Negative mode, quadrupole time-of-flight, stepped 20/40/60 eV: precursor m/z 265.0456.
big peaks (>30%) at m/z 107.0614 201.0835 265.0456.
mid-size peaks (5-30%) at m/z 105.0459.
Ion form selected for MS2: [M-H]-. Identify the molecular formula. C12H11FN2O2S. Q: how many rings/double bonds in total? 8. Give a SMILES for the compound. Cc1ccc(NS(=O)(=O)c2ccc(F)cc2)cn1.
